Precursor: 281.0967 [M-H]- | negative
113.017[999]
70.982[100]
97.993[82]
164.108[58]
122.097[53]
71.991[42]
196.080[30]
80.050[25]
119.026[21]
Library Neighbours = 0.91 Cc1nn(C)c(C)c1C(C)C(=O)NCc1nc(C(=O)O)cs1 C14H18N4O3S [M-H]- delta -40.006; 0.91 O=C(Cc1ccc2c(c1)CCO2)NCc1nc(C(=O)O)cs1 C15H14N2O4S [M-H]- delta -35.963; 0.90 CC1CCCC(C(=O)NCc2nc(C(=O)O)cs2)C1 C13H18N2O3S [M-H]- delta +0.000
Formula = C13H18N2O3S
Fragments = 122.097 C8H12N-, 113.017 C4H5N2S-
Smiles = CC1(C)C(C(=O)NCc2nc(C(=O)O)cs2)C1(C)C
Instrument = Bruker timsTOF Pro 2
Collision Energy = 40 eV
Ccs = 178.2
